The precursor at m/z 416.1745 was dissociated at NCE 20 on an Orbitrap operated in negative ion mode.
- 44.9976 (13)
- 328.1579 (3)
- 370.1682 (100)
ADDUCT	[M+HCOO]-
CANDIDATE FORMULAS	C20H26N3O2P (+0.1 ppm), C19H22FN5O2 (+1.5 ppm), C11H23F6N5O2 (+1.9 ppm), C11H26FN7O4S (+3.2 ppm), C14H22F5N5O (+5.0 ppm); 27 CHNOPSFCl formulas within 5 ppm
FORMULA	C19H22FN5O2
SMILES	CC(=O)NCC(=O)NC1CCN(c2ccc(-c3cccc(F)c3)nn2)CC1
